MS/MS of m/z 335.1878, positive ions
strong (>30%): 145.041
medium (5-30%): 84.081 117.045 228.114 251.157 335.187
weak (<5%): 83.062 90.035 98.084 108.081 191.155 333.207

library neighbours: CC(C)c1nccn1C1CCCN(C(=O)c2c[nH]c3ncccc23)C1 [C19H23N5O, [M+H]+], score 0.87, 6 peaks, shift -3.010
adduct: [M+H]+
formula: C20H22N4O
fragments: 228.114 C13H14N3O+; 145.041 C8H5N2O+; 117.045 C7H5N2+
smiles: CN(c1ccccc1)C1CCN(C(=O)c2c[nH]c3cccnc23)CC1
instrument: Bruker timsTOF Pro 2
collision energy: stepped 20/40/60 eV
ccs: 176.9
